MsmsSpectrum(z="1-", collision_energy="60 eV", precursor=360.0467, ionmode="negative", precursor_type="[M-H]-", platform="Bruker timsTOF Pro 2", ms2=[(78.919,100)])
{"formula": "C15H16BrN5O", "smiles": "O=C(NC1(c2nnn[nH]2)CC1)C1(c2cccc(Br)c2)CCC1"}
